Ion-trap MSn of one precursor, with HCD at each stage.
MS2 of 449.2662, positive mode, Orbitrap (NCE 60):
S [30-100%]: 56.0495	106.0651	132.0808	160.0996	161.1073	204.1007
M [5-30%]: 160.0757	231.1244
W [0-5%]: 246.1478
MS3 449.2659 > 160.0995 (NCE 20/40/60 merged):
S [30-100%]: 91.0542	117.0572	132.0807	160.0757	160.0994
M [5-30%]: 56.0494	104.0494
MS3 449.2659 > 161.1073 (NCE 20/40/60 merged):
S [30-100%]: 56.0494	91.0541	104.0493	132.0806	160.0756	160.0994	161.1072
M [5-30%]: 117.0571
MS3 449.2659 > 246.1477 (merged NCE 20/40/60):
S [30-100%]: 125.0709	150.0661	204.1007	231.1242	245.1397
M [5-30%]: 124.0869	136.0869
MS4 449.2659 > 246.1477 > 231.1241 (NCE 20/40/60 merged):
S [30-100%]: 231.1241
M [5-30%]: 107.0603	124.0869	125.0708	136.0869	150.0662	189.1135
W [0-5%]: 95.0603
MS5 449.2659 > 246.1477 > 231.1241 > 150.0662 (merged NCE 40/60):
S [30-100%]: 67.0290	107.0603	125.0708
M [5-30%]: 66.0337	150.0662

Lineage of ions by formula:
C25H33N6O2+ -(C15H21N4O2)-> C10H12N2+
C25H33N6O2+ -(C15H20N4O2)-> C10H13N2+
What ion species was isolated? [M+H]+. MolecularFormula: C25H32N6O2. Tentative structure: CC(C)(C)c1cc(OCC(=O)N2CCN(c3ccccc3)CC2)n(-c2nc(C)cc(C)n2)n1.
